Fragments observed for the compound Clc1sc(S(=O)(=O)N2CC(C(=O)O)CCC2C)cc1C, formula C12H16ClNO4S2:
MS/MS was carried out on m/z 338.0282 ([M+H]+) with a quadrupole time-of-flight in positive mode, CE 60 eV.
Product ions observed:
118.973:100 87.000:53 130.972:25 146.967:22 144.989:16 78.941:12 194.934:11 128.071:11 110.060:8 82.066:7 94.995:3 135.026:3 96.004:3 98.098:2 168.988:2
Ion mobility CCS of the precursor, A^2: 166.6
